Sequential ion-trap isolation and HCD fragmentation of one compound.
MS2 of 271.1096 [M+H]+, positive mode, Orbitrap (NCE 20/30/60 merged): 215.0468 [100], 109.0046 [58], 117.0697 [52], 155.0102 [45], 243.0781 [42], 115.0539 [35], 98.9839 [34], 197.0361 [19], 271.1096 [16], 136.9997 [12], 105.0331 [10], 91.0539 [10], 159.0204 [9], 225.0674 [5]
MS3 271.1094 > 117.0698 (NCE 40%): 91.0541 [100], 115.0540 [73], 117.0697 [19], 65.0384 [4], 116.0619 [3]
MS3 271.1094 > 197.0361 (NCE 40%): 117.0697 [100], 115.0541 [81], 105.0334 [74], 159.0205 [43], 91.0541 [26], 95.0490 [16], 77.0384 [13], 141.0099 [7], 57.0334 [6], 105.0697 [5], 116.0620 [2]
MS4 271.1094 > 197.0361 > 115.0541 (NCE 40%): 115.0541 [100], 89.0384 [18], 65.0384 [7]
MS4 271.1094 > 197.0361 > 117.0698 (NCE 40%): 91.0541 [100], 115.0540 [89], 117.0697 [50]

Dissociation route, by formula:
C13H20O4P+ -(C4H11O4P)-> C9H9+
C13H20O4P+ -(C4H10O)-> C9H10O3P+ -(H3O3P)-> C9H7+
C13H20O4P+ -(C4H10O)-> C9H10O3P+ -(HO3P)-> C9H9+
Molecular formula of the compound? C13H19O4P. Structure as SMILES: CCOP(=O)(OCC)C(C)C(=O)c1ccccc1.
